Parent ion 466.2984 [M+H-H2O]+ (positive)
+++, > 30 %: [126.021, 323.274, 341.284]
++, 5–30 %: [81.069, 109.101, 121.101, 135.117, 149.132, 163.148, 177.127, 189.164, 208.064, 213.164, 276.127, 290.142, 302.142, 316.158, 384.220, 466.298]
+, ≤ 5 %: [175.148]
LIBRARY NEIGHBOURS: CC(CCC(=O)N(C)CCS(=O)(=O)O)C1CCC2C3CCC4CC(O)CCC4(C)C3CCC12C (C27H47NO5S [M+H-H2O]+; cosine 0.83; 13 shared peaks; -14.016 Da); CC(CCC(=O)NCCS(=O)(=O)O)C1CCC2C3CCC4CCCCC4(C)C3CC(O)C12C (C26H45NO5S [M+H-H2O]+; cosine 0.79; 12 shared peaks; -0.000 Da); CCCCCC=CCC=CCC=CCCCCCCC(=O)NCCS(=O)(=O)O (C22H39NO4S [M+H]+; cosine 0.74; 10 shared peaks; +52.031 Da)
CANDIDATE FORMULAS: C26H45NO5S (-0.3 ppm), C18H40F2N9O2P (+1.3 ppm), C19H45N7O3S2 (-1.7 ppm), C19H42FN7O4S (+2.9 ppm); 36 CHNOPSFCl formulas within 5 ppm
FORMULA: C26H45NO5S
PRECURSOR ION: C26H44NO4S+
CLASS: Lipids and lipid-like molecules / Steroids and steroid derivatives
NP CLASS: Terpenoids; Steroids; Cholane steroids
NAME: Taurolithocholic acid
SMILES: CC(CCC(=O)NCCS(=O)(=O)O)C1CCC2C3CCC4CC(O)CCC4(C)C3CCC12C
REPORTED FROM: Homo sapiens
INSTRUMENT: Orbitrap ID-X
COLLISION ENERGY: NCE 30%
